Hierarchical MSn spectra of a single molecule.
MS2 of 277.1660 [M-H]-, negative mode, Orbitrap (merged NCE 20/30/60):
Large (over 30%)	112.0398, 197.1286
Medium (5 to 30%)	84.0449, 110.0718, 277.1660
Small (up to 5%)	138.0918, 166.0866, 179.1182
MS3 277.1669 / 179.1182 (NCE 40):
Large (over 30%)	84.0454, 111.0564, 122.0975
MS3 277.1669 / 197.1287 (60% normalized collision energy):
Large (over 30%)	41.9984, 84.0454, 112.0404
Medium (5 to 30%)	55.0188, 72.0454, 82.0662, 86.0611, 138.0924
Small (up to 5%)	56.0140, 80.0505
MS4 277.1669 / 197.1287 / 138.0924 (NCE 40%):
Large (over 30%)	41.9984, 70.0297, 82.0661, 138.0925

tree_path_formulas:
C14H21N4O2-, minus C4H6N2O gives C10H15N2O-
C14H21N4O2-, minus C4H4N2 gives C10H17N2O2-, minus C2H5NO gives C8H12NO-
1. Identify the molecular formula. C14H22N4O2
2. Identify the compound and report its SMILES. N(C)(Cc1ccn[nH]1)C(=O)CCC(=O)NC1CCCC1
